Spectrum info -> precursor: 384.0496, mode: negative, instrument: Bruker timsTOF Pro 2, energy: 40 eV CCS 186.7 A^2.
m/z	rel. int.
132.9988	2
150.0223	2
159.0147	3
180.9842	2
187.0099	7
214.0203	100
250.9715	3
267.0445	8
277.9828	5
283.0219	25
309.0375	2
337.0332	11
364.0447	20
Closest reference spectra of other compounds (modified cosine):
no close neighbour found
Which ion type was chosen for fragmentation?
[M-H]-
Candidate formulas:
C15H16FN3O4S2 (+0.6 ppm), C10H16F5N3O3S2 (+4.0 ppm), C14H15ClF3NO6 (+7.5 ppm); 177 CHNOPSFCl formulas within 10 ppm
Formula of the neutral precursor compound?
C15H16FN3O4S2
Identify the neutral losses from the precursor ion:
FH (hydrogen fluoride) to 364.0447
Functional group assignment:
amide, sulfonamide, benzene ring, morpholine, thiazole, aryl fluoride
Proposed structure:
O=C(Cc1cscn1)Nc1cc(S(=O)(=O)N2CCOCC2)ccc1F
